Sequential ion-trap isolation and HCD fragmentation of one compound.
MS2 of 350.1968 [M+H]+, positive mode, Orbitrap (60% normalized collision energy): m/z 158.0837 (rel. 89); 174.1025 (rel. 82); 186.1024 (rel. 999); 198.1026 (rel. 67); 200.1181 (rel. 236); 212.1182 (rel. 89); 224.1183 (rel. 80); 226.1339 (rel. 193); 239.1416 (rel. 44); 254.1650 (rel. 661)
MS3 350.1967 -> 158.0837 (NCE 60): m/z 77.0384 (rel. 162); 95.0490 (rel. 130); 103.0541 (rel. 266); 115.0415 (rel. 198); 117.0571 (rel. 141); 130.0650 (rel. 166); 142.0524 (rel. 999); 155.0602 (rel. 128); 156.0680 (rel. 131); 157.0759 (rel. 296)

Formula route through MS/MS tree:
C20H24N5O+ -(C10H14N3O)-> C10H10N2+
1. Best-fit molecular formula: C20H23N5O
2. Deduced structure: Cc1cc(C)c2ccc(N3CCC(COc4cnccn4)CC3)nc2n1
